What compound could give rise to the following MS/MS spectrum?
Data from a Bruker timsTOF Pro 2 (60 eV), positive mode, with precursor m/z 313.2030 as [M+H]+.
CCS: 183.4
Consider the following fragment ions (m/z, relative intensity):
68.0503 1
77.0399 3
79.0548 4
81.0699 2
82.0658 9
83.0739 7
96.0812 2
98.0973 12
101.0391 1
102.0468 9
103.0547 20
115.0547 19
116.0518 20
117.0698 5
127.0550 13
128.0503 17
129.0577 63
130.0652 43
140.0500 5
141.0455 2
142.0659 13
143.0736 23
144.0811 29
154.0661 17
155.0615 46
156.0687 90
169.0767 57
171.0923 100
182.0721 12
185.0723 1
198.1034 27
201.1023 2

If [M+H]+ is correct, the neutral compound is 313.2030 - 1.0073 = 312.1957 Da.
Formula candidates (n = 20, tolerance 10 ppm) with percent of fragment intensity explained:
C18H24N4O +2.3 ppm, 97%
C8H22F2N10O +3.6 ppm, 58%
C11H21FN10 +7.2 ppm, 55%
Formula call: C18H24N4O | +2.3 ppm | RDBE 9
Product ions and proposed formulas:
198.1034 C12H12N3+, loss of C6H13NO
171.0923 C11H11N2+, loss of C7H14N2O
169.0767 C11H9N2+, loss of C7H16N2O
156.0687 C10H8N2+, loss of C8H17N2O
155.0615 C10H7N2+, loss of C8H18N2O
130.0652 C9H8N+, loss of C9H17N3O
129.0577 C9H7N+, loss of C9H18N3O
Formula C18H24N4O - structure CN(C)c1cc(C(=O)NC2CCNC2(C)C)nc2ccccc12.
